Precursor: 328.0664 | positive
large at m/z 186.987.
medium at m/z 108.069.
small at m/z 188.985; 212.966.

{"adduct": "[M+H]+", "formula": "C13H18BrN3O2", "precursor_ion": "C13H19BrN3O2+", "smiles": "COCC1(NC(=O)Nc2ccnc(C)c2Br)CCC1", "instrument": "Bruker timsTOF Pro 2", "collision_energy": "40 eV", "ccs": "164.4"}
